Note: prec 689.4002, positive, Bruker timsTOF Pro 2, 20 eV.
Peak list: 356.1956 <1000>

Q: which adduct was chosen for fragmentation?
[2M+Na]+
Anyone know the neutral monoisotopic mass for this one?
333.2052
What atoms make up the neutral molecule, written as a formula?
C18H27N3O3
